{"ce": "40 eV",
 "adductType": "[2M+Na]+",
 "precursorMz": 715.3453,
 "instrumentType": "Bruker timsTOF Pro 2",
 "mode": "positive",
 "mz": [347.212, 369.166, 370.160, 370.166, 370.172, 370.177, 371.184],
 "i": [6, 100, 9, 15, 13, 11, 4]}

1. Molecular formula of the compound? C21H22N4O
